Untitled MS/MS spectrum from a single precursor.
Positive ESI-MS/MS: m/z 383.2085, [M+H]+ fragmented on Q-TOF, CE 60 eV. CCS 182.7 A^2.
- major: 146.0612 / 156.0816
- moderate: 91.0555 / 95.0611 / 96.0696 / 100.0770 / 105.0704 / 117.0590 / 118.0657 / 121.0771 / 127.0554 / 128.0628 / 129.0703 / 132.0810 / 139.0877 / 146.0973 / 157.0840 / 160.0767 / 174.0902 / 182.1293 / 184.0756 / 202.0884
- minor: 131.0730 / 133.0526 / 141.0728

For [M+H]+ the neutral molecule weighs 383.2085 - 1.0073 = 382.2012.
Mass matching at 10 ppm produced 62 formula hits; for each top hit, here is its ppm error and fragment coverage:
C14H26N10OS +0.1 ppm, 100%
C18H27FN4O4 -1.1 ppm, 100%
C21H26N4O3 +1.9 ppm, 99%
Candidate C21H26N4O3 preferred (+1.9 ppm, RDBE 11); candidates such as C14H26N10OS achieve the same coverage only with more heteroatom kinds.
Explaining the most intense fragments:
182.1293 C9H16N3O+, loss of C12H11NO2
156.0816 C11H10N+, loss of C10H17N3O3
146.0612 C9H8NO+, loss of C12H19N3O2
132.0810 C9H10N+, loss of C12H17N3O3
118.0657 C8H8N+, loss of C13H19N3O3
Note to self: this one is N1(C(=O)CCCc2ccc3c(c2)CC(=O)N3)CCOC(Cn2cc(C)cn2)C1, C21H26N4O3.
